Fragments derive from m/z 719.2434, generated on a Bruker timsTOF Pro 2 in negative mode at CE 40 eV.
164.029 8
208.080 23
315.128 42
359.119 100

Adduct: [2M-H]-
Formula: C17H20N4O3S
Smiles: Cn1cc(-c2ncc(C(=O)N3C(C(=O)O)CC4CCCCC43)s2)cn1
